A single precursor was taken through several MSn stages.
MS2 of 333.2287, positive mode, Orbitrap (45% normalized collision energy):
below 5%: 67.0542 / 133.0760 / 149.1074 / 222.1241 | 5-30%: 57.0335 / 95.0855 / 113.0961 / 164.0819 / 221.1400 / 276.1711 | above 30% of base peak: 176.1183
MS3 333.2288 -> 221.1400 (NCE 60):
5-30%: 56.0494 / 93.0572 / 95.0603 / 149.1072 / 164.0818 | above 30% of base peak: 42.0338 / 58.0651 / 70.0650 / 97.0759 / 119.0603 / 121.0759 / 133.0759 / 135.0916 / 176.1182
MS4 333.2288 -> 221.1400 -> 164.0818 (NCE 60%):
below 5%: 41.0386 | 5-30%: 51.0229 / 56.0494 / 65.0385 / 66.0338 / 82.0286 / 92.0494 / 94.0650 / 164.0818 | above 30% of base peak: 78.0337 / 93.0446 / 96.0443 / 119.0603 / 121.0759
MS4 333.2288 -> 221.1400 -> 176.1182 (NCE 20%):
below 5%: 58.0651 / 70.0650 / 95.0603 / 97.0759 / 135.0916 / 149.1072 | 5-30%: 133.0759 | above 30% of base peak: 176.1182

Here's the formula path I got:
C18H29N4O2+ -(C7H12O)-> C11H17N4O+ -(C3H7N)-> C8H10N3O+
C18H29N4O2+ -(C7H12O)-> C11H17N4O+ -(CH3NO)-> C10H14N3+
Adduct: [M+H]+
Formula: C18H28N4O2
Smiles: CN1CCN(c2cccc(C(=O)NCC3(C)CCCCO3)n2)CC1
